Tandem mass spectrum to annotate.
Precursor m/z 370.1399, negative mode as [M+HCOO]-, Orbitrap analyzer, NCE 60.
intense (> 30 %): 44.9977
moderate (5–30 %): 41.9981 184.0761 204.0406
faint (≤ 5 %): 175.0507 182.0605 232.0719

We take [M+HCOO]-, so the intact neutral weighs 370.1399 - 44.9982 = 325.1417 Da.
The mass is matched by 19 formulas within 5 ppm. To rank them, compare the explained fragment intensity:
C12H20N7O2P +0.3 ppm, 100%
C11H16FN9O2 +1.8 ppm, 100%
C16H21F2N3S -2.2 ppm, 100%
C18H19N3O3 -2.9 ppm, 100%
Fragment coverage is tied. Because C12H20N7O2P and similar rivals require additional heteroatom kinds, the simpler C18H19N3O3 is chosen (-2.9 ppm; RDBE 11).
Main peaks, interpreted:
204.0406 C9H6N3O3-, loss of C10H14O2
184.0761 C12H10NO-, loss of C7H10N2O4
182.0605 C12H8NO-, loss of C7H12N2O4
41.9981 CNO-, loss of C18H20N2O4; cyanate
So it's CNC(=O)c1cc(C(=O)NC2CC2)cn(Cc2ccccc2)c1=O, which fits C18H19N3O3.
